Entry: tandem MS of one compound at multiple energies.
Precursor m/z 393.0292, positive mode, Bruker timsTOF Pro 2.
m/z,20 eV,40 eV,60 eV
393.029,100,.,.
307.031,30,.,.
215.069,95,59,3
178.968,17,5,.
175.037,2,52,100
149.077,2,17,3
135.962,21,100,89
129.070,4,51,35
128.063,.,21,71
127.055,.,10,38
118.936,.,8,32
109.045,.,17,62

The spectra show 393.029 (C15H13ClF3N2O3S+) as the strongest signal at low energy, with 175.037 (C8H6F3O+) taking its place at high energy.
{"adduct": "[M+H]+", "fragments": "215.069 C11H10F3O+; 175.037 C8H6F3O+; 135.962 C3H3ClNOS+; 129.070 C10H9+; 128.063 C10H8+; 127.055 C10H7+; 118.936 C3ClOS+", "formula": "C15H12ClF3N2O3S", "smiles": "O=C(NC1CC(c2cccc(OC(F)(F)F)c2)C1)c1snc(O)c1Cl", "name": "4-chloro-3-hydroxy-N-[(1r,3r)-3-[3-(trifluoromethoxy)phenyl]cyclobutyl]-1,2-thiazole-5-carboxamide"}
